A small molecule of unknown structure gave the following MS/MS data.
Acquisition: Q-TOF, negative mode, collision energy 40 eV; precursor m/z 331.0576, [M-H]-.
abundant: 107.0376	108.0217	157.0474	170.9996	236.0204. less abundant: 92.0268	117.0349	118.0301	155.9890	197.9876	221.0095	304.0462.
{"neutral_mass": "332.0642", "formula": "C13H14F2N2O4S", "rdbe": "7", "smiles": "Cc1noc(NS(=O)(=O)c2ccc(OCC(F)F)cc2)c1C"}
